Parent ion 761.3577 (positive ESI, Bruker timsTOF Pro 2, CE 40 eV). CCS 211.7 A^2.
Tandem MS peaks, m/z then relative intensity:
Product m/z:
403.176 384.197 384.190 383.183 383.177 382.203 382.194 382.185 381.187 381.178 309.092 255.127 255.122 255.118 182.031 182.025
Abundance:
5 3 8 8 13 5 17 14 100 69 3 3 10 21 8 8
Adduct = [2M+H]+
Neutral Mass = 380.1770
Formula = C19H28N2O4S
Fragments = 182.025 C8H8NO2S+
Groups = amide, sulfonamide, benzene ring
Smiles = C1CCC(CC(=O)N2CCc3cc(S(=O)(=O)N(CC)CC)ccc32)OC1
